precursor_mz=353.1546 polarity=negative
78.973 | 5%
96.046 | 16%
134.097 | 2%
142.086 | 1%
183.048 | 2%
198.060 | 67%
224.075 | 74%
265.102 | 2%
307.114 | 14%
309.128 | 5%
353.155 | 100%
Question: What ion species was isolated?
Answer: [M-H]-
Question: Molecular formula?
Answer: C17H26N2O4S
Question: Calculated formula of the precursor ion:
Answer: C17H25N2O4S-
Question: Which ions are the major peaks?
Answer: 309.128 C15H21N2O3S-; 307.114 C15H19N2O3S-; 224.075 C11H14NO2S-; 198.060 C9H12NO2S-; 96.046 C5H6NO-; 78.973 HNO2S-
Question: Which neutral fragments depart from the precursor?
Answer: C2H6O (ethanol) to 307.114
Question: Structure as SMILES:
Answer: CCOC1CC1NC(=O)CCNS(=O)(=O)c1c(C)cc(C)cc1C
Question: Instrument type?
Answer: Bruker timsTOF Pro 2
Question: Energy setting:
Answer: 20/40/60 eV combined
Question: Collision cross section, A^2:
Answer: 188.4
